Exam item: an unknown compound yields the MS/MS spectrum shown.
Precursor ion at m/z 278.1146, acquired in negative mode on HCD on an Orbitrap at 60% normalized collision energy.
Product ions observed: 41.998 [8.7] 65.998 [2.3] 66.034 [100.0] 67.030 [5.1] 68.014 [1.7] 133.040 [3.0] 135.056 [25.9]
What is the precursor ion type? [M-H]-. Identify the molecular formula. C13H17N3O4. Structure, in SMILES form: O=C(NCC1COCCO1)c1cc(=O)[nH]c(C2CC2)n1.
